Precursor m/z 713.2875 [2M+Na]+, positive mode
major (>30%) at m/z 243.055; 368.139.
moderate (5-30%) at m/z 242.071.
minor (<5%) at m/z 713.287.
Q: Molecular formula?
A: C18H20FN3O3
Q: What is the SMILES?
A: Cn1nc(C(=O)NC2(C(=O)O)CCCCC2)cc1-c1ccc(F)cc1
Q: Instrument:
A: Bruker timsTOF Pro 2
Q: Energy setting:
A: 20/40/60 eV combined
Q: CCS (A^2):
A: 280.2
